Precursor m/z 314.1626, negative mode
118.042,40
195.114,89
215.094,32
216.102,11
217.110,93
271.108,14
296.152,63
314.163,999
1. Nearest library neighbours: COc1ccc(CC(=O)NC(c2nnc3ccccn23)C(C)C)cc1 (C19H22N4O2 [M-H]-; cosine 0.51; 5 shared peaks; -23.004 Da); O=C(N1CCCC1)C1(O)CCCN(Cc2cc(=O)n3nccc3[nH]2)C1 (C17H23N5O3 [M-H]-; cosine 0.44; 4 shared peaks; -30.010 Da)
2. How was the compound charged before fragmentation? [M-H]-
3. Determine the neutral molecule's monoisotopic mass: 315.1695
4. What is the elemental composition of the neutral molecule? C16H21N5O2
5. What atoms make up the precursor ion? C16H20N5O2-
6. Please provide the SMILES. CC(C)C(NC(=O)C1CCCC(=O)N1)c1nnc2ccccn12
7. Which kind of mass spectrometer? Orbitrap ID-X
8. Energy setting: NCE 20
